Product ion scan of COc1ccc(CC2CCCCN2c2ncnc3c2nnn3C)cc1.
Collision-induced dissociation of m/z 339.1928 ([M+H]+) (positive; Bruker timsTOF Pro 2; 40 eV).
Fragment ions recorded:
(81.0456,51)
(91.0548,81) (C7H7+)
(107.0503,57) (C7H7O+)
(108.0559,58)
(121.0652,1000) (C8H9O+)
(134.0702,57)
(135.0696,250)
(136.0776,55)
(146.0724,67)
(147.0782,155)
(149.0828,88)
(151.0733,69) (C5H7N6+)
(159.0792,46)
(163.0733,223) (C6H7N6+)
(175.0987,67)
(189.1151,67)
(339.1935,50) (C18H23N6O+)
Ion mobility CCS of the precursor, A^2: 175.0
